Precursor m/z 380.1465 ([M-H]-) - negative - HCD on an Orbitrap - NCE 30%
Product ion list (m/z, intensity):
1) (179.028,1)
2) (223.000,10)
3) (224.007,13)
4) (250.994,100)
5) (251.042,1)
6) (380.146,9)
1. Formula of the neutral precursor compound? C18H27N3O2S2
2. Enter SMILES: CCCCN(CCCC)C(=O)CSc1nc2sc(C)c(C)c2c(=O)[nH]1
